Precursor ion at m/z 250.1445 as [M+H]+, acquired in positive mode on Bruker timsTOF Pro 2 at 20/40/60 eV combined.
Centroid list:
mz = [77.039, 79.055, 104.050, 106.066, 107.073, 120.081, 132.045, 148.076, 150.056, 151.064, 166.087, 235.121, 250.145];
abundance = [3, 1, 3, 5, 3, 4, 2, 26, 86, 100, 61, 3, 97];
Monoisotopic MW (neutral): 249.1365
What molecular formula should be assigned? C14H19NO3
Identify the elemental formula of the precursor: C14H20NO3+
Fragmentation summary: 166.087 C9H12NO2+; 151.064 C8H9NO2+; 150.056 C8H8NO2+; 148.076 C9H10NO+; 106.066 C7H8N+
Number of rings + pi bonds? 6
Functional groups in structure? ester, aniline nitrogen, benzene ring
Can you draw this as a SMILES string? CN(C)c1cccc(C(=O)OCC2CCCO2)c1
